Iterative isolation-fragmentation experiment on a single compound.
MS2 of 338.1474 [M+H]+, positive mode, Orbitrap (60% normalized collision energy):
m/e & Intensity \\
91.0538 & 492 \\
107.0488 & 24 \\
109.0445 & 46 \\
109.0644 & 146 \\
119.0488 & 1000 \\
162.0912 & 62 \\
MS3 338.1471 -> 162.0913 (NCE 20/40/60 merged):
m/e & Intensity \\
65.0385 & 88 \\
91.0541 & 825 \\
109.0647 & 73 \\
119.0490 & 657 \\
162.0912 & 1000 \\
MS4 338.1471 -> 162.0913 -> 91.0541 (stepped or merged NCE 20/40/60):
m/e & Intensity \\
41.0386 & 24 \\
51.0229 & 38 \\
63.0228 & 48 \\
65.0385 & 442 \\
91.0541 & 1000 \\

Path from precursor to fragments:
C17H19F3N3O+ -(C7H7F3N2)-> C10H12NO+ -(C3H5NO)-> C7H7+
1. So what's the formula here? C17H18F3N3O
2. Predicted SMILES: Cc1ccccc1C(=O)NCCn1nc(C(F)(F)F)cc1C1CC1
